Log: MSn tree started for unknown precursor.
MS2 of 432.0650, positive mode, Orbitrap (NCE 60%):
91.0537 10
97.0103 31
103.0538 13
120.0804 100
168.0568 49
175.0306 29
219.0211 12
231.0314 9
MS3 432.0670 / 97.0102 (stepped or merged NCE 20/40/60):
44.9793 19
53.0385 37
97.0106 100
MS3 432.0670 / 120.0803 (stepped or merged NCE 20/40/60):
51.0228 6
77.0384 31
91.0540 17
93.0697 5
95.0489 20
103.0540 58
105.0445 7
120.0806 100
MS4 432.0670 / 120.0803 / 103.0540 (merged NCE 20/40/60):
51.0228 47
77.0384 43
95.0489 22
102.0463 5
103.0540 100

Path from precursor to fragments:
C21H19ClNO5S+, minus C16H14ClNO5 gives C5H5S+
C21H19ClNO5S+, minus C13H9ClO5S gives C8H10N+, minus H3N gives C8H7+
{"adduct": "[M+H]+", "formula": "C21H18ClNO5S", "smiles": "O=C(O)C(Cc1ccccc1)NS(=O)(=O)c1ccc(Oc2ccccc2Cl)cc1"}
